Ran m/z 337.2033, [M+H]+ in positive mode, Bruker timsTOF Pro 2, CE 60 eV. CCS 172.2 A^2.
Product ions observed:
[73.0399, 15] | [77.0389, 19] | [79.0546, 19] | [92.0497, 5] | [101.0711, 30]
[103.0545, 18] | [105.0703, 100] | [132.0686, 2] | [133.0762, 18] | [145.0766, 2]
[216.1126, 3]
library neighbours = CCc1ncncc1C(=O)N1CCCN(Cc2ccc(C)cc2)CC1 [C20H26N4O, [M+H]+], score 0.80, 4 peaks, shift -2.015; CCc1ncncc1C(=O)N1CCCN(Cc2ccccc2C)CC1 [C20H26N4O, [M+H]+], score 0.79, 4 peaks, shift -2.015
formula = C20H24N4O
smiles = c1ccc2c(c1)nc(C)n2CCCNC(=O)NC(C)c1ccccc1
